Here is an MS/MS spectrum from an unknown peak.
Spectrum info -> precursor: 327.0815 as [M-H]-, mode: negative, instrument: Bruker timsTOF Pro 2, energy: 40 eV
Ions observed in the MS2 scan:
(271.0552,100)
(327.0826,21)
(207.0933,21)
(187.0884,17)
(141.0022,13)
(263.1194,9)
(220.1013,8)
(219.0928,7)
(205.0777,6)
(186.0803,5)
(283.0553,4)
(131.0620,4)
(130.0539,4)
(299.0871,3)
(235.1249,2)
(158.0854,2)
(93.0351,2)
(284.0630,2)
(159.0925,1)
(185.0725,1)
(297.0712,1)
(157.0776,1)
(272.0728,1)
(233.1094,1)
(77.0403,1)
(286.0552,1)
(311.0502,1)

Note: [M-H]- assumed; M = 327.0815 + 1.0073 = 328.0888 Da.
10 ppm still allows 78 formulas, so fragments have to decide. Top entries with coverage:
C8H18FN6O3PS +1.5 ppm, 99%
C17H16N2O3S +1.9 ppm, 99%
C11H17N6O2PS +5.0 ppm, 98%
Tie-break: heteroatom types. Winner C17H16N2O3S (+1.9 ppm, RDBE 11); runner-up C8H18FN6O3PS needs more element kinds.
Assign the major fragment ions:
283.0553 C15H11N2O2S-, loss of C2H4O
271.0552 C14H11N2O2S-, loss of C3H4O
187.0884 C11H11N2O-, loss of C6H4O2S
186.0803 C11H10N2O-, loss of C6H5O2S
141.0022 C6H5O2S-, loss of C11H10N2O
Cleaved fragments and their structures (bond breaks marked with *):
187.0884 *Nc1ccc(C)c(-c2nc(C)co2)c1
186.0803 *Nc1ccc(C)c(-c2nc(C)co2)c1
141.0022 *S(=O)(=O)c1ccccc1
With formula C17H16N2O3S, the structure that explains the spectrum is c1(C)coc(-c2cc(NS(=O)(=O)c3ccccc3)ccc2C)n1.
